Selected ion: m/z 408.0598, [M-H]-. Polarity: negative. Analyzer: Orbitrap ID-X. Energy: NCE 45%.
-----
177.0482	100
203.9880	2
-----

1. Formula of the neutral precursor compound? C18H20ClN3O2S2
2. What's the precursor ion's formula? C18H19ClN3O2S2-
3. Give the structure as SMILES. Cc1nn(CCNS(=O)(=O)c2cccc(Cl)c2C)c(C)c1-c1ccsc1
